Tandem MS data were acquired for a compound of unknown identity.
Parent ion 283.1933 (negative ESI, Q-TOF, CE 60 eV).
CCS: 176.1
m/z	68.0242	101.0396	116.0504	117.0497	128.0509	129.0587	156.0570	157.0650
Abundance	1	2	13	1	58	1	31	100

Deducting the [M-H]- adduct from the precursor gives 283.1933 + 1.0073 = 284.2006 Da.
Got 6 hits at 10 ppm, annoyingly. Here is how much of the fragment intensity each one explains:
C17H24N4 +1.7 ppm, 93%
C14H25FN4O -2.3 ppm, 7%
C7H22F2N10 +3.1 ppm, 7%
C16H29ClN2 -4.8 ppm, 0%
C16H28O4 +6.4 ppm, 0%
With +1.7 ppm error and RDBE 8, C17H24N4 fits the fragments better than the alternatives.
Fragment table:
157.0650 C9H7N3-, loss of C8H16N
156.0570 C9H6N3-, loss of C8H17N
116.0504 C8H6N-, loss of C9H17N3
Compound: c1ccc(C(NC2CCCCCCC2)c2nnc[nH]2)cc1; Formula: C17H24N4
